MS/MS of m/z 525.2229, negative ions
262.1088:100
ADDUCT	[2M-H]-
FORMULA	C14H17NO4
INSTRUMENT	Bruker timsTOF Pro 2
COLLISION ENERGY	20 eV
CCS	222.1
